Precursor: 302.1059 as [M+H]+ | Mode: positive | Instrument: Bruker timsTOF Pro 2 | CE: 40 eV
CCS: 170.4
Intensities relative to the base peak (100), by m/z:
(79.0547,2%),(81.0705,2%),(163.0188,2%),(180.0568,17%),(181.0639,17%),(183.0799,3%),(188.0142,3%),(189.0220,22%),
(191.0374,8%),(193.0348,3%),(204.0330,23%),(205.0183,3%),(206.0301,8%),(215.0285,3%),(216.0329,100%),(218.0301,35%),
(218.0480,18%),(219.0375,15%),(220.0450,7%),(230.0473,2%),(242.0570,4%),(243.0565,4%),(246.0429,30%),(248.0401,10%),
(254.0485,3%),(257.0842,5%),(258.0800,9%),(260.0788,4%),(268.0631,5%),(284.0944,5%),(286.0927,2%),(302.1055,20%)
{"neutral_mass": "301.0982", "precursor_ion": "C16H17ClN3O+", "fragments": "246.0429 C12H9ClN3O+, 216.0329 C11H7ClN3+, 204.0330 C10H7ClN3+", "formula": "C16H16ClN3O", "rdbe": "10", "groups": "alcohol; nitrile; benzene ring; pyridine; pyrrolidine; aryl chloride", "smiles": "CC1(C)CN(c2c(C#N)cnc3c(Cl)cccc23)CC1O", "name": "8-chloro-4-(4-hydroxy-3,3-dimethylpyrrolidin-1-yl)quinoline-3-carbonitrile"}
